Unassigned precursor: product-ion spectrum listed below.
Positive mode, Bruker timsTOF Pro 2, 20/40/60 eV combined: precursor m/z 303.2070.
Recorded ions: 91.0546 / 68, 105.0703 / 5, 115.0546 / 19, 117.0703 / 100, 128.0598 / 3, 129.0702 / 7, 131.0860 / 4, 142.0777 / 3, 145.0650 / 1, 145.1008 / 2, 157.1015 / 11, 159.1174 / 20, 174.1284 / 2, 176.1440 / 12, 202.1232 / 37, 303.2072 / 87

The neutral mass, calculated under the [M+H]+ assumption, is 303.2070 - 1.0073 = 302.1997 Da.
10 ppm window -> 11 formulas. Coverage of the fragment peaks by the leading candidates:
C18H26N2O2 +1.0 ppm, 97%
C11H23FN8O +6.1 ppm, 54%
C14H22N8 +9.9 ppm, 84%
The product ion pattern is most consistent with C18H26N2O2 (mass error +1.0 ppm, RDBE 7).
Can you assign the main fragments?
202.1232 C13H16NO+, loss of C5H11NO
176.1440 C12H18N+, loss of C6H9NO2
159.1174 C12H15+, loss of C6H12N2O2
157.1015 C12H13+, loss of C6H14N2O2
117.0703 C9H9+, loss of C9H18N2O2
115.0546 C9H7+, loss of C9H20N2O2
91.0546 C7H7+, loss of C11H20N2O2; benzyl/tropylium
Taken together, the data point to C1(C)CN(C(=O)NCC2CCCO2)CCC1c1ccccc1 (C18H26N2O2).
Isomeric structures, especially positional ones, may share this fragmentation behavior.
